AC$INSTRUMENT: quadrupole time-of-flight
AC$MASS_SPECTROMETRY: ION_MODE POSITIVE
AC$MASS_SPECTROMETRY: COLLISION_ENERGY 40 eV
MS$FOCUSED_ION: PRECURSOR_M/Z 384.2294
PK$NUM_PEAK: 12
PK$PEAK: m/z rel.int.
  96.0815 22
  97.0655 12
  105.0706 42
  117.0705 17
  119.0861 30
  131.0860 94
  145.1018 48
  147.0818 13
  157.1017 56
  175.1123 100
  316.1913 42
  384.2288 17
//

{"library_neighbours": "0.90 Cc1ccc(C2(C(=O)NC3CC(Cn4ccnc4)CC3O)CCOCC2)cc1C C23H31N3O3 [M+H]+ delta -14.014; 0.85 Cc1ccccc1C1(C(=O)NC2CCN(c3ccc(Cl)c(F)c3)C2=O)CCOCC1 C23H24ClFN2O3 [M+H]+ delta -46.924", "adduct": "[M+H]+", "formula": "C22H29N3O3", "fragments": "175.1123 C12H15O+; 157.1017 C12H13+; 145.1018 C11H13+; 131.0860 C10H11+; 105.0706 C8H9+", "name": "rac-N-[(1R,2R)-2-hydroxy-4-[(1H-imidazol-1-yl)methyl]cyclopentyl]-4-(2-methylphenyl)oxane-4-carboxamide", "smiles": "Cc1ccccc1C1(C(=O)NC2CC(Cn3ccnc3)CC2O)CCOCC1"}
